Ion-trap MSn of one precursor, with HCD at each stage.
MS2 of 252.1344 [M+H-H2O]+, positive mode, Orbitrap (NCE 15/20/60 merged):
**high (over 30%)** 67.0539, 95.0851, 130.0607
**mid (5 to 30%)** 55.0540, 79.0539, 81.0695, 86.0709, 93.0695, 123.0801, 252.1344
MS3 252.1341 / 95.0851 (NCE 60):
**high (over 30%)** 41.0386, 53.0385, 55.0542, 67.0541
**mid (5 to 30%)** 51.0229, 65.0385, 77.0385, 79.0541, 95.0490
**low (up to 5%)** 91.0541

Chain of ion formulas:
C12H18N3O3+, minus C5H7N3O3 gives C7H11+
- what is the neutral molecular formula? C12H19N3O4
- Molecular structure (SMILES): O=C(CC1(O)CCCCC1)NCCc1nc(=O)o[nH]1
